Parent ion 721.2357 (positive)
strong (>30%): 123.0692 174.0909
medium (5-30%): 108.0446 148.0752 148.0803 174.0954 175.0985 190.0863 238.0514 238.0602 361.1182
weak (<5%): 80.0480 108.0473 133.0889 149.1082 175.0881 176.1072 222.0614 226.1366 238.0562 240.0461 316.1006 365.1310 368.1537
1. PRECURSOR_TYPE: [2M+H]+
2. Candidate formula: C18H20N2O4S
3. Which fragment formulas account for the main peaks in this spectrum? 174.0909 C11H12NO+; 148.0752 C9H10NO+; 108.0446 C6H6NO+
4. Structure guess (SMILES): COc1ccccc1NS(=O)(=O)c1ccc2c(c1)CCCN2C(C)=O
5. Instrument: Bruker timsTOF Pro 2
6. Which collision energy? 60 eV
7. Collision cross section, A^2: 263.9
